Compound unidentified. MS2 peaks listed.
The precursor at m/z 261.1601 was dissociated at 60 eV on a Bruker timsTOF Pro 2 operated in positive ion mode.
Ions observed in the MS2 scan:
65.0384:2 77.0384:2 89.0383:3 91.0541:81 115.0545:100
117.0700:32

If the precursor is [M+H]+, then M = 261.1601 - 1.0073 = 260.1528 Da.
Accurate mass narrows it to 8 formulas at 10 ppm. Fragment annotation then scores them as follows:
C8H20N8S -1.3 ppm, 39%
C15H20N2O2 +1.3 ppm, 100%
C8H17FN8O +7.3 ppm, 99%
Coverage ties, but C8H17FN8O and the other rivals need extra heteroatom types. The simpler C15H20N2O2 is right (+1.3 ppm; RDBE 7).
Interpretation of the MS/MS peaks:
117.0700 C9H9+, loss of C6H12N2O2
115.0545 C9H7+, loss of C6H14N2O2
91.0541 C7H7+, loss of C8H14N2O2; benzyl/tropylium
Here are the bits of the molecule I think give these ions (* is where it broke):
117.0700 *CC=Cc1ccccc1
115.0545 *CC=Cc1ccccc1
Result: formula C15H20N2O2, SMILES NC(=O)C1(O)CCCN(CC=Cc2ccccc2)C1
